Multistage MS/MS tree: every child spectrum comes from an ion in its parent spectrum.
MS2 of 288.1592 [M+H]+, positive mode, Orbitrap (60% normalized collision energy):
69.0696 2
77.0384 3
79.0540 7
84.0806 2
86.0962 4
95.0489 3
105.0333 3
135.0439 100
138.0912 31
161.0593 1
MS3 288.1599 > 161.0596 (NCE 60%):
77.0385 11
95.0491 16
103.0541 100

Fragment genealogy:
C17H22NO3+ -(C7H13NO)-> C10H9O2+
Question: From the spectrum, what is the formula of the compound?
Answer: C17H21NO3
Question: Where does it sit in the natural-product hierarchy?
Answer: Alkaloids > Lysine alkaloids > Piperidine alkaloids
Question: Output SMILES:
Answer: O=C(C=CCCc1ccc2c(c1)OCO2)N1CCCCC1
Question: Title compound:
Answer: Piperanine
Question: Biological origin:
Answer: Piper tuberculatum, Piper swartzianum and others
